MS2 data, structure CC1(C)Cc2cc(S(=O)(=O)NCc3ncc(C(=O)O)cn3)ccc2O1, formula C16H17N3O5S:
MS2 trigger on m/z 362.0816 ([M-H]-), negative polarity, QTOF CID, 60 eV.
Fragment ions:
106.042:13 [C5H4N3-] 107.049:8 [C7H7O-] 131.050:7 [C9H7O-]
146.073:49 147.081:100 [C10H11O-] 162.069:9
210.023:3 [C9H8NO3S-] 226.053:2 [C10H12NO3S-]
CCS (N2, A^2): 187.4
